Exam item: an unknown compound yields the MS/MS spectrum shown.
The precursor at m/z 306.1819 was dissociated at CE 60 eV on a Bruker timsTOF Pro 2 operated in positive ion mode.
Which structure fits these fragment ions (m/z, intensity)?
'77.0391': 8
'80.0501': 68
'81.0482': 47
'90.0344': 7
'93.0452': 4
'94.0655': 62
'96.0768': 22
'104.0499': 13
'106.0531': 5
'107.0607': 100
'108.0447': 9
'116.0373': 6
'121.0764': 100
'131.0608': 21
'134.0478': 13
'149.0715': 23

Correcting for [M+H]+, the parent compound comes out at 306.1819 - 1.0073 = 305.1746 Da.
We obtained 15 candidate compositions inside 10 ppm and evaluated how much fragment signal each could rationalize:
C9H23N9OS 0.0 ppm, 79%
C16H23N3O3 +2.2 ppm, 87%
C14H25F2N3S +2.9 ppm, 78%
C10H24N7O2P +5.6 ppm, 74%
C14H20FN7 -5.9 ppm, 78%
Final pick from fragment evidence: C16H23N3O3, at +2.2 ppm, RDBE 7.
Reading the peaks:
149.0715 C8H9N2O+, loss of C8H15NO2
134.0478 C7H6N2O+, loss of C9H18NO2
131.0608 C8H7N2+, loss of C8H17NO3
121.0764 C7H9N2+, loss of C9H15NO3
107.0607 C6H7N2+, loss of C10H17NO3
94.0655 C6H8N+, loss of C10H16N2O3
80.0501 C5H6N+, loss of C11H18N2O3
Annotation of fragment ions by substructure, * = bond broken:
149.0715 *C(=O)C1CC1c1cncn1C
134.0478 *C(=O)C1CC1c1cncn1*
121.0764 *C1CC1c1cncn1C
94.0655 *CC1CCCN(*)C1
Formula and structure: C16H23N3O3; Cn1cncc1C1CC1C(=O)N1CCCC(CCC(=O)O)C1
